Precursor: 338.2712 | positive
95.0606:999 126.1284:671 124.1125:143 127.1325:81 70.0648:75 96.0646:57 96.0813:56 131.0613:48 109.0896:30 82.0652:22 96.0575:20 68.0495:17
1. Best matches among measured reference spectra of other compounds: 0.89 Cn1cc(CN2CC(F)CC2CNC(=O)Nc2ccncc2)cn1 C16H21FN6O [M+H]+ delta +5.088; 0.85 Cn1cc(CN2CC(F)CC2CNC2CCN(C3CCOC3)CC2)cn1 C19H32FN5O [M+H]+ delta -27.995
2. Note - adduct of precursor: [M+H]+
3. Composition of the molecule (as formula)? C18H32FN5
4. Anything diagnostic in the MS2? 70.0648 = pyrrolinium (proline/pyrrolidine immonium)
5. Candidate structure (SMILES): CC(NCC1CC(F)CN1Cc1nccn1C)C1CCN(C)CC1
6. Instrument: Bruker timsTOF Pro 2
7. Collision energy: 60 eV
8. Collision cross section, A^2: 179.0
